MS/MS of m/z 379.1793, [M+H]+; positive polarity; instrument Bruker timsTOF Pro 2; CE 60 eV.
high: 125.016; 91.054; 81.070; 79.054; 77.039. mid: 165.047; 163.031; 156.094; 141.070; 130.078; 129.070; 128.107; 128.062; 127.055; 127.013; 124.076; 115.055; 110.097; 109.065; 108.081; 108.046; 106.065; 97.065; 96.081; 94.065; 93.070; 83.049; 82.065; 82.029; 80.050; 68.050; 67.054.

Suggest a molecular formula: C20H27ClN2O3
Which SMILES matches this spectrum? O=C(NCC1(c2cccc(Cl)c2)CCOCC1)N1CC(C2CCOC2)C1
What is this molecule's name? N-{[4-(3-chlorophenyl)oxan-4-yl]methyl}-3-(oxolan-3-yl)azetidine-1-carboxamide
